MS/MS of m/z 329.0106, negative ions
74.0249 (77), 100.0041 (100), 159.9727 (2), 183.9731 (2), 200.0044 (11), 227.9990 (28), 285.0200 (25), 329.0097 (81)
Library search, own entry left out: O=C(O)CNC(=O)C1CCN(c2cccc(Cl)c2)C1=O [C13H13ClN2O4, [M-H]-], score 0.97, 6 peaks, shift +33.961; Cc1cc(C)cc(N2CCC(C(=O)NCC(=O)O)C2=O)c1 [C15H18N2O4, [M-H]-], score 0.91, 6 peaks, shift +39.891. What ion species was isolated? [M-H]-. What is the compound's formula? C13H12Cl2N2O4. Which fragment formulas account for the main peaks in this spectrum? 227.9990 C10H8Cl2NO-, 100.0041 C3H2NO3-, 74.0249 C2H4NO2-. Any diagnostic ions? 74.0249 = glycinate. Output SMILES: O=C(O)CNC(=O)C1CCN(c2ccc(Cl)c(Cl)c2)C1=O. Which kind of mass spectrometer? Bruker timsTOF Pro 2. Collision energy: 20/40/60 eV combined. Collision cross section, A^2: 172.2.
